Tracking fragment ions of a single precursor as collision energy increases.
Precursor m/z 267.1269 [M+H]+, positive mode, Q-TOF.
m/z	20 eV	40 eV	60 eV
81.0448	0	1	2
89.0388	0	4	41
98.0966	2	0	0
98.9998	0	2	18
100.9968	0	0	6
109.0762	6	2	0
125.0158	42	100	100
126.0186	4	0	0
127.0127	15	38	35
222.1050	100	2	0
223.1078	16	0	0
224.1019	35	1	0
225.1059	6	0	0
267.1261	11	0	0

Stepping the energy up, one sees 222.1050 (C13H17ClN+) lose its lead to 125.0158 (C7H6Cl+).
fragments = 222.1050 C13H17ClN+; 125.0158 C7H6Cl+; 89.0388 C7H5+
formula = C14H19ClN2O
smiles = NC(=O)C1(NCc2ccc(Cl)cc2)CCCCC1
name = 1-{[(4-chlorophenyl)methyl]amino}cyclohexane-1-carboxamide
